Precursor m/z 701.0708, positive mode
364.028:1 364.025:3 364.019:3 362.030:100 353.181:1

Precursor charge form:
[2M+Na]+
Provide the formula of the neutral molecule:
C15H14FNO3S2
Which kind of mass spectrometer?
Bruker timsTOF Pro 2
Which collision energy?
20/40/60 eV combined
CCS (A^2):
247.6
